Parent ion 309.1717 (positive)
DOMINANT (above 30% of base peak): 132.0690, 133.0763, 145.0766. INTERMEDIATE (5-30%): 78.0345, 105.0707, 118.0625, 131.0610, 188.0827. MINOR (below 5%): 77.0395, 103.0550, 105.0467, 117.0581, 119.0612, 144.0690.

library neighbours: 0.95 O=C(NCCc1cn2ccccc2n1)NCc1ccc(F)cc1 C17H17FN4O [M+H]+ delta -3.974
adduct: [M+H]+
candidate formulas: C18H20N4O (+2.3 ppm), C10H24N6O3S (+4.4 ppm), C13H26FN2O3P (-6.8 ppm), C11H17FN10 (+7.3 ppm), C15H24N4OS (-8.6 ppm); 25 CHNOPSFCl formulas within 10 ppm
formula: C18H20N4O
fragments: 188.0827 C10H10N3O+, 145.0766 C9H9N2+, 133.0763 C8H9N2+, 132.0690 C8H8N2+, 131.0610 C8H7N2+, 119.0612 C7H7N2+, 117.0581 C8H7N+, 105.0707 C8H9+
smiles: C(Cc1cn2ccccc2n1)NC(=O)NCc1cccc(C)c1
instrument: Bruker timsTOF Pro 2
collision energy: 60 eV
ccs: 175.1
